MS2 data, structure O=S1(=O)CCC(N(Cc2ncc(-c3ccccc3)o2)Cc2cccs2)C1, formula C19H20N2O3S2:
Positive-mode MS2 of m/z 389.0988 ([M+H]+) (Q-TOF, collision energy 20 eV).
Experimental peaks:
97.012=100; 158.061=8; 242.065=7; 389.101=16.
Ion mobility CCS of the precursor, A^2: 185.2
